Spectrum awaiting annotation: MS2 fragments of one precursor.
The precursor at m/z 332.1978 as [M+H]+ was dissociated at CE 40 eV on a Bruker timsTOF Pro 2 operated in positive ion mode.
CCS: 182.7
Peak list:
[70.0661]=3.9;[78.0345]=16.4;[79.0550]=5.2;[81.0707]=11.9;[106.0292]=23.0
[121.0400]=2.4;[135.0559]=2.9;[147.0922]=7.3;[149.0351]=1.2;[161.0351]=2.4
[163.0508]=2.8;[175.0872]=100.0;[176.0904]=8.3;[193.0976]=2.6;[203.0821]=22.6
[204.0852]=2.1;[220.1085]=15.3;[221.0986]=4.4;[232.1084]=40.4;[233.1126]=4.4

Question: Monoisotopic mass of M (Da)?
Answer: 331.1896
Question: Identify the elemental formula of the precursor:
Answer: C18H26N3O3+
Question: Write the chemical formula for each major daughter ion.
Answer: 232.1084 C12H14N3O2+, 220.1085 C11H14N3O2+, 203.0821 C11H11N2O2+, 175.0872 C10H11N2O+, 147.0922 C9H11N2+, 106.0292 C6H4NO+, 81.0707 C6H9+, 78.0345 C5H4N+
Question: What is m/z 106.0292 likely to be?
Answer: C6H4NO+
Question: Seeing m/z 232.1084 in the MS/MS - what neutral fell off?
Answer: C6H12O
Question: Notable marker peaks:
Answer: 70.0661 = pyrrolinium (proline/pyrrolidine immonium)
Question: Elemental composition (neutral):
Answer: C18H25N3O3
Question: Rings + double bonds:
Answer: 8
Question: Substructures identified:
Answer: amide; methoxy; pyridine; piperidine; pyrrolidine
Question: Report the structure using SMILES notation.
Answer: C1CN(C(=O)c2cccc(C(=O)N3CCCC3)n2)CCC1(C)OC
